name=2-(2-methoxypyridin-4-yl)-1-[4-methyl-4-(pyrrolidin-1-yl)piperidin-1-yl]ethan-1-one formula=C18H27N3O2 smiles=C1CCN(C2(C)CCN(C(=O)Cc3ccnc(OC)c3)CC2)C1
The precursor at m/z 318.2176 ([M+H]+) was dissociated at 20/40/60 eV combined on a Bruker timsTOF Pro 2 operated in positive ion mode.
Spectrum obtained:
72.081:34[C4H10N+] 79.054:6[C6H7+] 81.070:6[C6H9+] 84.080:20[C5H10N+] 94.065:6[C6H8N+] 98.097:5[C6H12N+] 118.029:7[C7H4NO+] 122.060:11[C7H8NO+] 134.060:5[C8H8NO+] 135.032:4[C7H5NO2+] 150.055:100[C8H8NO2+] 162.055:6[C9H8NO2+] 169.170:7[C10H21N2+] 191.082:4[C10H11N2O2+] 247.144:83[C14H19N2O2+] 318.218:56[C18H28N3O2+]
CCS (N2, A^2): 168.5
